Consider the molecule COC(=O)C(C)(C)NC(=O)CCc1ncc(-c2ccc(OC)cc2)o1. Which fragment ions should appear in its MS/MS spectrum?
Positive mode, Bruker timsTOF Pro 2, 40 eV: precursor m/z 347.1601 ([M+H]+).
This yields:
STRONG [> 30 %] at m/z 133.0657 188.0712.
MEDIUM [5–30 %] at m/z 230.0815.
WEAK [≤ 5 %] at m/z 147.0812 187.0868 202.0867.
